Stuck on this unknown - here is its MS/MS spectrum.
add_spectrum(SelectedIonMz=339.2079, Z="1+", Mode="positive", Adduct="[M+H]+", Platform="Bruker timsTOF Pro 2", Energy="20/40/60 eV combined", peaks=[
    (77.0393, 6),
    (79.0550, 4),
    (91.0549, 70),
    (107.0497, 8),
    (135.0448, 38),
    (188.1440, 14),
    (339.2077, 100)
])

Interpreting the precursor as [M+H]+ gives M = 339.2079 - 1.0073, i.e. 338.2006 Da.
Mass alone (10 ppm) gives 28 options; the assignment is C21H26N2O2, error +3.5 ppm, RDBE 10.
Explained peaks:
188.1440 C13H18N+, loss of C8H9NO2
135.0448 C8H7O2+, loss of C13H20N2
107.0497 C7H7O+, loss of C14H20N2O
91.0549 C7H7+, loss of C14H20N2O2; benzyl/tropylium
77.0393 C6H5+, loss of C15H22N2O2; phenyl
These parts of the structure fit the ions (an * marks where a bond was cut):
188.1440 *CC1CCN(Cc2ccccc2)CC1
135.0448 *C(=O)c1ccc(C)c(O)c1
107.0497 *c1ccc(C)c(O)c1
91.0549 *Cc1ccccc1
The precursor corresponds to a C21H26N2O2 species with structure Cc1ccc(C(=O)NCC2CCN(Cc3ccccc3)CC2)cc1O.
